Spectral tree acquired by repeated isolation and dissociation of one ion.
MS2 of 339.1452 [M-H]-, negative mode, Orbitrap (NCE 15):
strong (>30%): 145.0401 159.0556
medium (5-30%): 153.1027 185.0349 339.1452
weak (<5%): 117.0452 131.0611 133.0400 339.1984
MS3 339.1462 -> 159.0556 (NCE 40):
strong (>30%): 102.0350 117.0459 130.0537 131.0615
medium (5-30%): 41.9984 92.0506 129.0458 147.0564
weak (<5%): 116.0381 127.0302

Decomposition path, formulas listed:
C18H19N4O3- -(C9H12N2O2)-> C9H7N2O-
Question: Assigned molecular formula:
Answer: C18H20N4O3
Question: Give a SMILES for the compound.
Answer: N(C(=O)C1CCCN1C(=O)Cn1c(=O)cnc2ccccc21)C1CC1
